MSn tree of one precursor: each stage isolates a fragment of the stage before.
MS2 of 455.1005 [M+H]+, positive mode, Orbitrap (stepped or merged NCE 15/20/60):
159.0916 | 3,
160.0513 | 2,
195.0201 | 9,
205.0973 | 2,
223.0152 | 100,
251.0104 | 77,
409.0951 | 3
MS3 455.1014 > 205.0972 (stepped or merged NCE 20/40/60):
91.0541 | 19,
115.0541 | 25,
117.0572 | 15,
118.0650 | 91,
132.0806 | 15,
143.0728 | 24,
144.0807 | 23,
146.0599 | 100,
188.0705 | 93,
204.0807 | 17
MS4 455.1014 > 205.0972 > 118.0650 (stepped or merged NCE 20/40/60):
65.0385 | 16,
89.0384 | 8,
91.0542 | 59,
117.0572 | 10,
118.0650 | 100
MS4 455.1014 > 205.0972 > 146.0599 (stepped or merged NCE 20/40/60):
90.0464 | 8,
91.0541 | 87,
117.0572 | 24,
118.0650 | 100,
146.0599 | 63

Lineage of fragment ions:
C23H20ClN2O6+ -(C12H7ClO4)-> C11H13N2O2+ -(C3H5NO2)-> C8H8N+
C23H20ClN2O6+ -(C12H7ClO4)-> C11H13N2O2+ -(C2H5NO)-> C9H8NO+
Neutral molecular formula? C23H19ClN2O6. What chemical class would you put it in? Organic acids and derivatives / Carboxylic acids and derivatives. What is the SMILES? Cc1c(CC(=O)NC(Cc2c[nH]c3ccccc23)C(=O)O)c(=O)oc2cc(O)c(Cl)cc12.
